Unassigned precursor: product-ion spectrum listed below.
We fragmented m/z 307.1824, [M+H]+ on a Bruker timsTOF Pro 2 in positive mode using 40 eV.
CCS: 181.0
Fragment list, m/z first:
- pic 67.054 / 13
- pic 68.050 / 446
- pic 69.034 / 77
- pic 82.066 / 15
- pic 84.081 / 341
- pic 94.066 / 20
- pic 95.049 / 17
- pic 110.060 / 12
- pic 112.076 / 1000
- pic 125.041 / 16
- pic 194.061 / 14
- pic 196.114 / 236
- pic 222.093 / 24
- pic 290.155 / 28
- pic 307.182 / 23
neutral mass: 306.1744
precursor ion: C17H24FN2O2+
fragments: 196.114 C11H15FNO+; 112.076 C6H10NO+; 84.081 C5H10N+; 69.034 C4H5O+; 68.050 C4H6N+
diagnostic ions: 84.081 = tetrahydropyridinium (piperidine type)
formula: C17H23FN2O2
rdbe: 7
groups: amide; secondary amine; benzene ring; piperidine; pyrrolidine; aryl fluoride
smiles: O=C(CC1CCNC1)N1CCC(Oc2cccc(F)c2)CC1
